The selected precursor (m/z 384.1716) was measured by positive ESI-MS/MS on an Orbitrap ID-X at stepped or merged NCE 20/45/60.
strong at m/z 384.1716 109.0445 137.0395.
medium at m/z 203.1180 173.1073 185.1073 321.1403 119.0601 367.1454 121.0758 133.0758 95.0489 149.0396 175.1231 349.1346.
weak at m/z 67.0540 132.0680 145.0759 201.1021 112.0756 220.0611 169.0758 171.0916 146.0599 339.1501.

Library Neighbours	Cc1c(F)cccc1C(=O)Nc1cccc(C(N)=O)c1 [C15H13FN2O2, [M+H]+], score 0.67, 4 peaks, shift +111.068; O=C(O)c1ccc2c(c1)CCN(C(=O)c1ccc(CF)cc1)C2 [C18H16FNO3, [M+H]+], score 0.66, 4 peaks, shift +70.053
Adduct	[M+H]+
Neutral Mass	383.1645
Candidate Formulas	C18H27Cl2N5 (-0.1 ppm), C21H22FN3O3 (-0.5 ppm), C9H22F5N9S (+1.1 ppm), C22H26NO3P (-1.8 ppm), C18H23F2N3O4 (-3.5 ppm); 43 CHNOPSFCl formulas within 5 ppm
Formula	C21H22FN3O3
Fragments	367.1454 C21H20FN2O3+, 321.1403 C20H18FN2O+, 203.1180 C12H15N2O+, 185.1073 C12H13N2+, 173.1073 C11H13N2+, 137.0395 C8H6FO+, 119.0601 C7H7N2+, 109.0445 C7H6F+
Neutral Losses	H3N (ammonia) to 367.1454
Smiles	NC(=O)C1CCN(c2ccccc2NC(=O)C2Cc3cc(F)ccc3O2)CC1
